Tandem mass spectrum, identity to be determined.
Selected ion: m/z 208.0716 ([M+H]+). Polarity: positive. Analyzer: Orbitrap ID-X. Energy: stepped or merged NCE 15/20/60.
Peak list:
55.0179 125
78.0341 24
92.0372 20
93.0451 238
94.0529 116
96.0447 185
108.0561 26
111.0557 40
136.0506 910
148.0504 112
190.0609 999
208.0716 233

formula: C9H9N3O3
smiles: O=C(O)CCn1nc2ccccn2c1=O
